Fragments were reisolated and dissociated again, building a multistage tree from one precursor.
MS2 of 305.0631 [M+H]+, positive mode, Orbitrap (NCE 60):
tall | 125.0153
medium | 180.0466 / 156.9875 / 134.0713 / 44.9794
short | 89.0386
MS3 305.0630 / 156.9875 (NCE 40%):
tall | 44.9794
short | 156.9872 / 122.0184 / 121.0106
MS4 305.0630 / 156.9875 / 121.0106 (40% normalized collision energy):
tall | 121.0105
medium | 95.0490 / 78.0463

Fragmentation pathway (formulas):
C14H14ClN4S+, minus C7H8N4 gives C7H6ClS+, minus ClH gives C7H5S+
What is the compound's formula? C14H13ClN4S. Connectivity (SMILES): Cc1cc(C)n2c(SCc3ccccc3Cl)nnc2n1.
